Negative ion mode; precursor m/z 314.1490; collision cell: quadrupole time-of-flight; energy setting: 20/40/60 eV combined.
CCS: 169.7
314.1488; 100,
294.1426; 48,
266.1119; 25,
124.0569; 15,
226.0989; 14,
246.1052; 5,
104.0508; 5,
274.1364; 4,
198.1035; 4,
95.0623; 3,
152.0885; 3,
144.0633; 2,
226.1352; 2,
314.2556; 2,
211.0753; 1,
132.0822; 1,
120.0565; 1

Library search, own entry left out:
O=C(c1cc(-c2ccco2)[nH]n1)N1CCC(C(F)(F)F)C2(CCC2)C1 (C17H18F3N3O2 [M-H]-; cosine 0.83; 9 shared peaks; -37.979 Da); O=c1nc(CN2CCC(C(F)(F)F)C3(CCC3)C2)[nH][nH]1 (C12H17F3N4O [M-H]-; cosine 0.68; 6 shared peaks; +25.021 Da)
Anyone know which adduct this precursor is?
[M-H]-
Possible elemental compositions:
C15H20F3N3O (+1.4 ppm), C9H22FN5O6 (+2.7 ppm), C9H25N5O5S (-4.3 ppm); 31 CHNOPSFCl formulas within 10 ppm
Anyone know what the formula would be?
C15H20F3N3O
Which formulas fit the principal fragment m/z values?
294.1426 C15H18F2N3O-; 266.1119 C13H14F2N3O-; 246.1052 C13H13FN3O-
Annotation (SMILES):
Cc1nc(C(=O)N2CCC(C(F)(F)F)C3(CCC3)C2)c(C)[nH]1
